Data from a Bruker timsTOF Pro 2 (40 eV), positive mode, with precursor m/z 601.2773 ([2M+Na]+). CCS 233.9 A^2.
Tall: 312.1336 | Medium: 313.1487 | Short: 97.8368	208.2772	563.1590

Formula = C15H19N3O3
Precursor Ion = C30H38N6NaO6+
